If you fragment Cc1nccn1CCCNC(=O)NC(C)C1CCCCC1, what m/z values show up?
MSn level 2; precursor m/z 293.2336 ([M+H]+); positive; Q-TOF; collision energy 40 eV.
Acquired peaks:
101.0718:100[C4H9N2O+] 211.1815:28[C12H23N2O+] 73.0402:17[C2H5N2O+] 128.1078:9[C7H14NO+] 184.1703:8 69.0703:8[C5H9+] 166.0983:7[C8H12N3O+] 83.0605:2[C4H7N2+] 111.1177:2[C8H15+]
Ion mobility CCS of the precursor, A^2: 178.0
